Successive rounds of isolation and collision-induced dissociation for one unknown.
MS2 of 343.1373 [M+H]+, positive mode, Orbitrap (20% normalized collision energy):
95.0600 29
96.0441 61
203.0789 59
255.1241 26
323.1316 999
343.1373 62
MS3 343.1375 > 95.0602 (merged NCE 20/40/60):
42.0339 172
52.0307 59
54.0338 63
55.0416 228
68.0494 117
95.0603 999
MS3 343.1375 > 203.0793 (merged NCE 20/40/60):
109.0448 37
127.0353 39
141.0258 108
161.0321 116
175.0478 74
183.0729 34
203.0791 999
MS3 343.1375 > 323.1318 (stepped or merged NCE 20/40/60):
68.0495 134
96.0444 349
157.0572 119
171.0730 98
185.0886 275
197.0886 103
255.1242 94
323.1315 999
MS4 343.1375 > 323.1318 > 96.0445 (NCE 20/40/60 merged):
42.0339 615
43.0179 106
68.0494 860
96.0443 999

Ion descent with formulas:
C15H18F3N4O2+ -(C10H11F3N2O2)-> C5H7N2+
C15H18F3N4O2+ -(C6H8N2O2)-> C9H10F3N2+
C15H18F3N4O2+ -(FH)-> C15H17F2N4O2+ -(C10H11F2N3O)-> C5H6NO+
{"formula": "C15H17F3N4O2", "smiles": "Cc1cc(CNC(=O)Cn2nc(C(F)(F)F)c3c2CCCC3)on1"}
